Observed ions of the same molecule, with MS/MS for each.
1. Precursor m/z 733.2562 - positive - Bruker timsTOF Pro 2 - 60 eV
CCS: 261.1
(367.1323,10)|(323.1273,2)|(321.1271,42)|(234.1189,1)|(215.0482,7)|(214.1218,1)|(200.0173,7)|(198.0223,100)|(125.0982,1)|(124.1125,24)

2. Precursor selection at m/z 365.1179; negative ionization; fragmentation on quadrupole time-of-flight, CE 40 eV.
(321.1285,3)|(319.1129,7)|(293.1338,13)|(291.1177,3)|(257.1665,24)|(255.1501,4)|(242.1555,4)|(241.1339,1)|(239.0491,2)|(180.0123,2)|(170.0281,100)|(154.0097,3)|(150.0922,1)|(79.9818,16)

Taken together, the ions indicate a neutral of 366.1245 from 733.2562 as [2M+H]+; 366.1252 from 365.1179 as [M-H]-.
{"formula": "C17H22N2O5S", "fragments": "from the [M-H]- precursor, 319.1129 C16H19N2O3S-; 293.1338 C15H21N2O2S-; 242.1555 C16H20NO-; 170.0281 C7H8NO2S-; 79.9818 H2NO2S-", "smiles": "Cc1cc(C(=O)N2C(C(=O)O)CC3CCCCC32)ccc1S(N)(=O)=O", "name": "1-(3-methyl-4-sulfamoylbenzoyl)-octahydro-1H-indole-2-carboxylic acid"}
